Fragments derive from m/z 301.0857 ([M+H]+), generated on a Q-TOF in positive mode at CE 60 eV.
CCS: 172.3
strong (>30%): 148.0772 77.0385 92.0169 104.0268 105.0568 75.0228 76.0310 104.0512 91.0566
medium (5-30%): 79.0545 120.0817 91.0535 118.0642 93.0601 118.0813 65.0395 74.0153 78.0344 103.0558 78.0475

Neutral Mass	300.0780
Fragments	148.0772 C9H10NO+, 92.0169 C2H6NOS+, 77.0385 C6H5+
Formula	C12H16N2O5S
Smiles	CC(NC(=O)c1ccc(S(=O)(=O)N(C)C)cc1)C(=O)O
